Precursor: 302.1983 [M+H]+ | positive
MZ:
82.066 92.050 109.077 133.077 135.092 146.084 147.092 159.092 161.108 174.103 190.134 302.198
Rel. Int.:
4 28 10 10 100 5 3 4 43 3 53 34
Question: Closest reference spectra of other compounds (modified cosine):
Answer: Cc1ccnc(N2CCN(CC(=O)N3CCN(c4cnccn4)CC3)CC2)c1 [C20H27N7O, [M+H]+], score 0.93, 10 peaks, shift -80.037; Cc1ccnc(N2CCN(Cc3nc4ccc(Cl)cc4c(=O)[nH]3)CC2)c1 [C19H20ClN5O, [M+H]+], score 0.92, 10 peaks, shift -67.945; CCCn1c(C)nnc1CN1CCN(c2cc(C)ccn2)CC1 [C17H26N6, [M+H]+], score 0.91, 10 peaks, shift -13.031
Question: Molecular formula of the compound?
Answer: C16H23N5O
Question: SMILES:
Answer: C1CN(c2cc(C)ccn2)CCN1Cc1noc(CCC)n1
Question: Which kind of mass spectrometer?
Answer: Bruker timsTOF Pro 2
Question: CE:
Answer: stepped 20/40/60 eV
Question: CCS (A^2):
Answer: 179.2
